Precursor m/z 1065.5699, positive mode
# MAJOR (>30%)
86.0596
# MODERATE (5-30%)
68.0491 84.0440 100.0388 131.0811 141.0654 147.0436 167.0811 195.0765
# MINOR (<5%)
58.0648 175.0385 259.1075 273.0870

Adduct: [M+H]+. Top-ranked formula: C50H80N8O17. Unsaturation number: 15. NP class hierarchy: Amino acids and Peptides > Oligopeptides. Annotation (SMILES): CCC(C)CC(C)CCCCCCCCC(=O)NC1CC(O)C(O)NC(=O)C2C(O)CCN2C(=O)C(C(O)CC(N)=O)NC(=O)C(C(O)C(O)c2ccc(O)cc2)NC(=O)C2CC(O)CN2C(=O)C(C(C)O)NC1=O. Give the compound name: Pneumocandin B0. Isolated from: Glarea lozoyensis. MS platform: Orbitrap ID-X. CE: 60% (normalized).
